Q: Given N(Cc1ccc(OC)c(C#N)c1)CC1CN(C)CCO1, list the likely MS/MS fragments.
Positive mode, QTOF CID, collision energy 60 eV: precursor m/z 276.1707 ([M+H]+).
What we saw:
High [above 30% of base peak] at m/z 91.055 [C7H7+] 77.039 [C6H5+].
Mid [5-30%] at m/z 146.061 [C9H8NO+] 119.050 [C8H7O+] 118.066 [C8H8N+] 117.058 [C8H7N+] 103.042 [C7H5N+] 76.032 [C6H4+] 65.039 [C5H5+].
Low [below 5%] at m/z 130.030 [C8H4NO+] 105.034 [C7H5O+] 90.047 [C7H6+] 89.039 [C7H5+].
